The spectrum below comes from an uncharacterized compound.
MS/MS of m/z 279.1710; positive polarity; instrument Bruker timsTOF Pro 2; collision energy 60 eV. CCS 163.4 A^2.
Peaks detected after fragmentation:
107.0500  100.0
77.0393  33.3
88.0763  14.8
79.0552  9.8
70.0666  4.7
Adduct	[M+H]+
Formula	C15H22N2O3
Groups	phenol; urea; benzene ring; morpholine
Smiles	CC(CCc1ccc(O)cc1)NC(=O)N1CCOCC1
